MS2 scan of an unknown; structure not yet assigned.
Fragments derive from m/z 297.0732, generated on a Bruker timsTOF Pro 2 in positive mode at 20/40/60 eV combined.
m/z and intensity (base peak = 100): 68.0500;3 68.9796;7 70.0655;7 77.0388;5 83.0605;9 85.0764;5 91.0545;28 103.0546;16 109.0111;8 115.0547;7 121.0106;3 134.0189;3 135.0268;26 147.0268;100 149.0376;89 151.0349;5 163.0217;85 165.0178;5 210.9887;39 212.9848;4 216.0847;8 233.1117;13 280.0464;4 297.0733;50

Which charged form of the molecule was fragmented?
[M+H]+
Neutral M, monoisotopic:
296.0653
MS2 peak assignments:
210.9887 C9H7O2S2+; 149.0376 C4H9N2O2S+; 147.0268 C9H7S+; 135.0268 C8H7S+; 85.0764 C4H9N2+; 83.0605 C4H7N2+; 77.0388 C6H5+; 70.0655 C4H8N+
Molecular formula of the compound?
C13H16N2O2S2
Please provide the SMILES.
Cc1sc2ccccc2c1S(=O)(=O)N1CCC(N)C1
